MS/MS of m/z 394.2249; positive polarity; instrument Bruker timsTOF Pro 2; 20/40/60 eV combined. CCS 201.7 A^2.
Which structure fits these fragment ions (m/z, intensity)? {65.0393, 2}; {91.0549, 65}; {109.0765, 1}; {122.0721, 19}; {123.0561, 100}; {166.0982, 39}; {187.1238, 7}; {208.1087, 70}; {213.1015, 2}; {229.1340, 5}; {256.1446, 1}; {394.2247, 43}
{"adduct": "[M+H]+", "neutral_mass": "393.2165", "precursor_ion": "C22H28N5O2+", "fragments": "229.1340 C14H17N2O+, 208.1087 C10H14N3O2+, 187.1238 C12H15N2+, 166.0982 C8H12N3O+, 123.0561 C6H7N2O+, 122.0721 C6H8N3+, 91.0549 C7H7+", "diagnostic_ions": "91.0549 = benzyl/tropylium", "formula": "C22H27N5O2", "rdbe": "12", "groups": "amide, benzene ring, morpholine, pyrazole", "smiles": "Cc1nn(Cc2ccccc2)c(C)c1C1COCCN1C(=O)c1cc(C)n(C)n1", "name": "3-(1-benzyl-3,5-dimethyl-1H-pyrazol-4-yl)-4-(1,5-dimethyl-1H-pyrazole-3-carbonyl)morpholine"}
